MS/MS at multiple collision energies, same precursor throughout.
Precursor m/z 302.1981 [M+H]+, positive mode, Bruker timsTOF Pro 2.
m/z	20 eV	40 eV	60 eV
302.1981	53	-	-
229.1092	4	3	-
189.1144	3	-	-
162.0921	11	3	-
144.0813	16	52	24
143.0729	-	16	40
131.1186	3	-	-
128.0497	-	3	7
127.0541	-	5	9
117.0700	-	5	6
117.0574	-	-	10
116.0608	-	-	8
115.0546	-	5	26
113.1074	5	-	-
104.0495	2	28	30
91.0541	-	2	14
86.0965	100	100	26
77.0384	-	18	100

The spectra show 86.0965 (C5H12N+) as the strongest signal at low energy, with 77.0384 (C6H5+) taking its place at high energy.
- Formula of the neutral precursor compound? C16H23N5O
- Inferred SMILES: c1cccc(-n2cc(C(C)NC(=O)CN(C)C(C)C)nn2)c1
